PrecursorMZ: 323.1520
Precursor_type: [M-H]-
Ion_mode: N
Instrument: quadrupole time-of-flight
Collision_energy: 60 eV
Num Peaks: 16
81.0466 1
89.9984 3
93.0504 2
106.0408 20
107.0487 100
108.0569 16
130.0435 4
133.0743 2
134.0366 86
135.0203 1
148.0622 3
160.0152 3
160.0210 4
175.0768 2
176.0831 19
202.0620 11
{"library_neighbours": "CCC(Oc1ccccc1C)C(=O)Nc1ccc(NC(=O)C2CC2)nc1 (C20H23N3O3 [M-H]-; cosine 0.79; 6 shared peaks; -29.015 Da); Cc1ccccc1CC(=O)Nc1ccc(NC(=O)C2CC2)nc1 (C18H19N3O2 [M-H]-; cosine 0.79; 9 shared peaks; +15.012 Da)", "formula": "C18H20N4O2", "fragments": "176.0831 C9H10N3O-, 134.0366 C6H4N3O-, 106.0408 C5H4N3-", "rdbe": "11", "groups": "amide, primary amine, benzene ring, pyridine", "smiles": "Cc1ccccc1C(N)C(=O)Nc1ccc(NC(=O)C2CC2)nc1"}
